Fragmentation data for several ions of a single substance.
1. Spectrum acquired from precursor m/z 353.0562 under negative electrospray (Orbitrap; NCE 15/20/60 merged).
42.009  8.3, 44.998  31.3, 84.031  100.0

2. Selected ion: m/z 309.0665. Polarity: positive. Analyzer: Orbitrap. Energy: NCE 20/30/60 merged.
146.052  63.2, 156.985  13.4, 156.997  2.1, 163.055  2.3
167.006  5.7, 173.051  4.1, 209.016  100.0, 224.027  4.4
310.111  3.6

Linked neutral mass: 308.0580 from 353.0562 as [M+HCOO]-, 308.0592 from 309.0665 as [M+H]+
1. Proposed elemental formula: C12H10ClFN6O
2. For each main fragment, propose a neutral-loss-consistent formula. from the [M+H]+ precursor, 224.027 C11H8ClFNO+, 209.016 C11H7ClFO+, 167.006 C9H5ClF+, 146.052 C10H7F+
3. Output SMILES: Nc1nnnn1NCc1ccc(-c2ccc(F)c(Cl)c2)o1
